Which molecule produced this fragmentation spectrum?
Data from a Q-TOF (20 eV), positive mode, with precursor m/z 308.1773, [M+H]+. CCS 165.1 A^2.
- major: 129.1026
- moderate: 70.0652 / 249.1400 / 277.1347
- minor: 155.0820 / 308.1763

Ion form [M+H]+; neutral M computed as 308.1773 - 1.0073 = 307.1700.
Mass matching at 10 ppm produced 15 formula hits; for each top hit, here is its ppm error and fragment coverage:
C16H22FN3O2 +1.4 ppm, 100%
C13H23F2N3O3 -2.4 ppm, 100%
C19H21N3O +5.1 ppm, 98%
C9H19F2N9O +6.4 ppm, 98%
C11H25N5O3S +7.2 ppm, 100%
Fragment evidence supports C16H22FN3O2 and C13H23F2N3O3 equally; accepted formula C16H22FN3O2 at +1.4 ppm with RDBE 7.
Fragment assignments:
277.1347 C15H18FN2O2+, loss of methylamine (CH5N)
249.1400 C14H18FN2O+, loss of C2H5NO
155.0820 C7H11N2O2+, loss of C9H12FN
129.1026 C6H13N2O+, loss of C10H10FNO
70.0652 C4H8N+, loss of C12H15FN2O2; pyrrolinium (proline/pyrrolidine immonium)
Output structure CNC(=O)C1CCCN1C(=O)NCCCc1cccc(F)c1, formula C16H22FN3O2.
